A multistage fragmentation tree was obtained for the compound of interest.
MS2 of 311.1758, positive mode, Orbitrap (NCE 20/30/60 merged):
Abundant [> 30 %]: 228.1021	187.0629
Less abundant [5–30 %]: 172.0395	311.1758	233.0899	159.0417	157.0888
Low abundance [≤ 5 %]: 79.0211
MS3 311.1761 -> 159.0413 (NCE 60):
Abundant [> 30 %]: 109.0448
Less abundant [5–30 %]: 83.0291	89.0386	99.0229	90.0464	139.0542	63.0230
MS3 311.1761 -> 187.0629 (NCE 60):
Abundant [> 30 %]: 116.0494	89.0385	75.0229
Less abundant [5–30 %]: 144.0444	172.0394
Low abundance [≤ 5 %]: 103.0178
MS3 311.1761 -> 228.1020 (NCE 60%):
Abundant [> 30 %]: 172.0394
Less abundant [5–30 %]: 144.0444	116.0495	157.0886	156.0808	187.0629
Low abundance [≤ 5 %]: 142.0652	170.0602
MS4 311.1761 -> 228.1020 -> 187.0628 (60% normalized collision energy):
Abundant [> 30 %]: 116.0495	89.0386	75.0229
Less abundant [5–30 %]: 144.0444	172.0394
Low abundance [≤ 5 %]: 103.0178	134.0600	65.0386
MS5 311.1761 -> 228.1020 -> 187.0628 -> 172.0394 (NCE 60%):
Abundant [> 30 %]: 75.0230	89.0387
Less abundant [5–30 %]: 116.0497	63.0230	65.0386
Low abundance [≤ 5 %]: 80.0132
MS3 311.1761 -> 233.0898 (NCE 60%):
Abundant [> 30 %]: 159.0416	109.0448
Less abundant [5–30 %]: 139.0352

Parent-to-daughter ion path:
C19H23N2O2+ -(C8H14N)-> C11H9NO2+
C19H23N2O2+ -(C5H9N)-> C14H14NO2+ -(C3H5)-> C11H9NO2+ -(CH3)-> C10H6NO2+
- Adduct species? [M+H-H2O]+
- Best-fit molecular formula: C19H24N2O3
- Enter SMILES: COc1ccc2c(c1)c(C(=O)NCC(O)C1CC1)c(C)n2C1CC1
